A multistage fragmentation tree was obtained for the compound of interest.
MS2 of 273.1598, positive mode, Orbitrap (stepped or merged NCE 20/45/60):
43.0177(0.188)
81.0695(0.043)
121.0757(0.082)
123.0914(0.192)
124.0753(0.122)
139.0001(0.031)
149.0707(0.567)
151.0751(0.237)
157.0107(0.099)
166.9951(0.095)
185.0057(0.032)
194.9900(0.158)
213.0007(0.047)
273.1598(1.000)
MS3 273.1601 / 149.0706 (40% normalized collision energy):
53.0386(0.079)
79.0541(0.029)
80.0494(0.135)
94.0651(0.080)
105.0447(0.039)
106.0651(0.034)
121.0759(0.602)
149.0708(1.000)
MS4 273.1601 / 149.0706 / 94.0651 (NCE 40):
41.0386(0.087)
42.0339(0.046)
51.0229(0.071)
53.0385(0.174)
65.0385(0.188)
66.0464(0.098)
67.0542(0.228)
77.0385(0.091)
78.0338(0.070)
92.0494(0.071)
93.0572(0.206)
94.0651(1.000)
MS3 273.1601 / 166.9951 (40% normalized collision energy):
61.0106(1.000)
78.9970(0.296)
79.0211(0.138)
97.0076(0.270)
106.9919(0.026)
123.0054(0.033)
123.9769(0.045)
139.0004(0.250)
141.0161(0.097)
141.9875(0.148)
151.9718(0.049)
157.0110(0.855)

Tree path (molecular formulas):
C16H21N2O2+, minus C8H12O gives C8H9N2O+, minus C2HNO gives C6H8N+
Adduct: [M+H]+
Formula: C16H20N2O2
Smiles: Cc1ccc(NC(=O)c2cc(C(C)C)oc2C)c(C)n1
